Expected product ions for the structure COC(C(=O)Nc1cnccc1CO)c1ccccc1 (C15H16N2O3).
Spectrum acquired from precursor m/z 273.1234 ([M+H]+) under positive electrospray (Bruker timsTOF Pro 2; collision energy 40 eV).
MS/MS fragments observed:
x 91.0548; ab 38.9; annotation C7H7+,
x 106.0656; ab 26.5; annotation C7H8N+,
x 107.0617; ab 17.9; annotation C6H7N2+,
x 183.0923; ab 14.8; annotation C12H11N2+,
x 184.1000; ab 27.8; annotation C12H12N2+,
x 185.1075; ab 12.6; annotation C12H13N2+,
x 195.0929; ab 21.8; annotation C13H11N2+,
x 213.1028; ab 100.0; annotation C13H13N2O+
Collision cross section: 166.0
